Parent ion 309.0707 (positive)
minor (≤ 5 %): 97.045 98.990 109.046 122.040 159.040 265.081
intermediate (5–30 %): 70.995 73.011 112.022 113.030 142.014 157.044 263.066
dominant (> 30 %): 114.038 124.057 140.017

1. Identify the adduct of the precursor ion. [M+H]+
2. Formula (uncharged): C14H13FN2O3S
3. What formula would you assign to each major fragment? 263.066 C13H12FN2OS+, 124.057 C7H7FN+, 114.038 C5H8NS+, 113.030 C5H7NS+, 112.022 C5H6NS+
4. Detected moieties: carboxylic acid, amide, benzene ring, thiazole, aryl fluoride
5. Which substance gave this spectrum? 2-[(2,4-dimethyl-1,3-thiazol-5-yl)formamido]-2-(2-fluorophenyl)acetic acid
6. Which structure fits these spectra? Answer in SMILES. Cc1nc(C)c(C(=O)NC(C(=O)O)c2ccccc2F)s1
7. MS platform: Bruker timsTOF Pro 2
8. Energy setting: 40 eV
9. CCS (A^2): 171.2
